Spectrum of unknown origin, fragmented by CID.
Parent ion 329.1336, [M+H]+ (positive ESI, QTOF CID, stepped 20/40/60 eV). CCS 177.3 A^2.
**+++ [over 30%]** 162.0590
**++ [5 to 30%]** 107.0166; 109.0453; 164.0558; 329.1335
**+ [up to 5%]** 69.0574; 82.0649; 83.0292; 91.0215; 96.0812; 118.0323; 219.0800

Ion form [M+H]+; neutral M computed as 329.1336 - 1.0073 = 328.1263.
59 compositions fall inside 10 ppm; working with C15H21FN2O3S (+1.9 ppm; RDBE 6).
What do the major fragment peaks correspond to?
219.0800 C8H15N2O3S+, loss of C7H7F
162.0590 C6H12NO2S+, loss of C9H10FNO
109.0453 C7H6F+, loss of C8H16N2O3S; fluorobenzyl
107.0166 C3H7O2S+, loss of C12H15FN2O
96.0812 C6H10N+, loss of C9H12FNO3S
Output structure CN(Cc1ccc(F)cc1)C(=O)CN1CCCS(=O)(=O)CC1, formula C15H21FN2O3S.
